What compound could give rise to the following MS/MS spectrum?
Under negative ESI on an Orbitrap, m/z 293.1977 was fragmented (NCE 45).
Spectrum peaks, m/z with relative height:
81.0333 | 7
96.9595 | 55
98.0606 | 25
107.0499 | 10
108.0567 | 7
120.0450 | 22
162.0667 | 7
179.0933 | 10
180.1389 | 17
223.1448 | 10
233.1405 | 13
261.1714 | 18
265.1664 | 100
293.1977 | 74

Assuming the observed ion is [M-H]-, M is 293.1977 + 1.0073 = 294.2050 Da.
5 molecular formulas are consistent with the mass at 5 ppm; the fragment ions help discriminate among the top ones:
C10H27ClN8 +0.9 ppm, 4%
C15H26N4O2 -2.0 ppm, 82%
C14H30O6 +2.5 ppm, 0%
C8H23FN10O +3.2 ppm, 21%
C8H26N10S -4.4 ppm, 2%
The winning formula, C15H26N4O2, shows a -2.0 ppm deviation and RDBE 5.
Here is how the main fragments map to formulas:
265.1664 C13H21N4O2-, loss of ethylene (C2H4)
261.1714 C14H21N4O-, loss of methanol (CH4O)
233.1405 C12H17N4O-, loss of C3H8O
180.1389 C11H18NO-, loss of C4H7N3O
179.0933 C8H11N4O-, loss of C7H14O
162.0667 C8H8N3O-, loss of C7H17NO
107.0499 C7H7O-, loss of C8H18N4O
98.0606 C5H8NO-, loss of C10H17N3O
81.0333 C3H3N3-, loss of C12H22NO2
For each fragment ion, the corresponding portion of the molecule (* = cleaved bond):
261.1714 *C(CC)(CC)CNC(=O)C1(Cc2cn[nH]n2)CCC1
180.1389 *C(CC)(CC)CNC(=O)C1(*)CCC1
179.0933 *NC(=O)C1(Cc2cn[nH]n2)CCC1
162.0667 *C(=O)C1(Cc2cn[nH]n2)CCC1
What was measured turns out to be CCC(CC)(CNC(=O)C1(Cc2cn[nH]n2)CCC1)OC, i.e. C15H26N4O2.
